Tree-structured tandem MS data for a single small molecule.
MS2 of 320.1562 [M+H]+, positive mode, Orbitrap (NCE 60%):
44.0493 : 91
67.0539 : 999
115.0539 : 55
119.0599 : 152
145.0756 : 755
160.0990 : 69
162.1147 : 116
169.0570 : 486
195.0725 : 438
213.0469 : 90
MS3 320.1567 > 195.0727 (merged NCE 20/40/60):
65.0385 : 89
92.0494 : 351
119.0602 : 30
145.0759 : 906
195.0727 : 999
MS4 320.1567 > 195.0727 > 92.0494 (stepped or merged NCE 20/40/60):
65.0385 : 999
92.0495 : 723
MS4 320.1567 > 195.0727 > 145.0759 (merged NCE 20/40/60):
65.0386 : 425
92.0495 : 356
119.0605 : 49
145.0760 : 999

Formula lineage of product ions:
C17H20F2N3O+ -(C7H11NO)-> C10H9F2N2+ -(C4H3F2N)-> C6H6N+
C17H20F2N3O+ -(C7H11NO)-> C10H9F2N2+ -(CF2)-> C9H9N2+
formula	C17H19F2N3O
smiles	CC(NC(=O)CC1C=CCC1)c1nc2ccccc2n1C(F)F
